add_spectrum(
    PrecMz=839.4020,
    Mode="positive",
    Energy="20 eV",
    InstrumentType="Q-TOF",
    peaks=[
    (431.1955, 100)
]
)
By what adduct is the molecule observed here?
[2M+Na]+
Exact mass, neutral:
408.2049
Molecular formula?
C24H28N2O4
